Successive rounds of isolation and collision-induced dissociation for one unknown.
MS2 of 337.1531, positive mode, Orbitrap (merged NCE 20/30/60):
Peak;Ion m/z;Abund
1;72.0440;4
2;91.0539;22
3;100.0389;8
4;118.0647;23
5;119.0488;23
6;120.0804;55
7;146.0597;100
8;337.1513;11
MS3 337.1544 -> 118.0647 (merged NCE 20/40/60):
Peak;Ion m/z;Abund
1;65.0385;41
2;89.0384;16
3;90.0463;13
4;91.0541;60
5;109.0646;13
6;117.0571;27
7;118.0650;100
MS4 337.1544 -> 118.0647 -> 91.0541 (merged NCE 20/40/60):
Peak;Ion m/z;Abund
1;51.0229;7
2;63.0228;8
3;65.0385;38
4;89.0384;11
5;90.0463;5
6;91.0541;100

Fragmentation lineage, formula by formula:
C20H21N2O3+ -(C12H13NO3)-> C8H8N+ -(CHN)-> C7H7+
Q: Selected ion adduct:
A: [M+H]+
Q: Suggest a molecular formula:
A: C20H20N2O3
Q: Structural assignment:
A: CN1C(=O)COC(C(=O)N2Cc3ccccc3C2)C1c1ccccc1
